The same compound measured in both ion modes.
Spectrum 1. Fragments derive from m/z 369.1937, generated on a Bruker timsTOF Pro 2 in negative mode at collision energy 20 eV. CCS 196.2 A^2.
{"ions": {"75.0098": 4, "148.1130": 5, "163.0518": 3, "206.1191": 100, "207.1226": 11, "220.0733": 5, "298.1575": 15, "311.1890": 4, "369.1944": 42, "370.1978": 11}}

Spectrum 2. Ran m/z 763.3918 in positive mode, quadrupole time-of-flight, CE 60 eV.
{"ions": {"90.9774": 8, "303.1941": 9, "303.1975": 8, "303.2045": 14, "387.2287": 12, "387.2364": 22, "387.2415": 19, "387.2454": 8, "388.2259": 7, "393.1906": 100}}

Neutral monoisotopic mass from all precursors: 370.2010 from 369.1937 as [M-H]-, 370.2013 from 763.3918 as [2M+Na]+.
MolecularFormula:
C20H26N4O3
Major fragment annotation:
from the [M-H]- precursor, 311.1890 C18H23N4O-; 298.1575 C17H20N3O2-; 220.0733 C10H10N3O3-; 206.1191 C12H16NO2-; 148.1130 C10H14N-
State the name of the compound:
rac-(2R,3S)-N-(2,5-diethylphenyl)-4-methyl-3-(1-methyl-1H-pyrazol-4-yl)-5-oxomorpholine-2-carboxamide
Translate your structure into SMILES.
CCc1ccc(CC)c(NC(=O)C2OCC(=O)N(C)C2c2cnn(C)c2)c1
